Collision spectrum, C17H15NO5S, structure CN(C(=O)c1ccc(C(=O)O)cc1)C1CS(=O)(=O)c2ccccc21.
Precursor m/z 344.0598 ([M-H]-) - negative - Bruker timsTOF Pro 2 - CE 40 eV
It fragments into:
strong (>30%): 76.0319 [C6H4-] 133.0537 [C8H7NO-]
medium (5-30%): 101.0394 [C8H5-] 165.0019 [C8H5O2S-] 179.0861 236.1102 [C16H14NO-] 300.0733 [C16H14NO3S-]
weak (<5%): 77.0397 [C6H5-] 137.0053 [C7H5OS-] 158.0611 [C10H8NO-] 243.0493
Ion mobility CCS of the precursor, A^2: 189.6
